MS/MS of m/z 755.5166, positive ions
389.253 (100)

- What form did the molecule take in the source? [2M+Na]+
- Write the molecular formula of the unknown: C19H34N4O3
- Which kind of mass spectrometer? Bruker timsTOF Pro 2
- Energy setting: 20/40/60 eV combined
- Collision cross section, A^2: 263.2
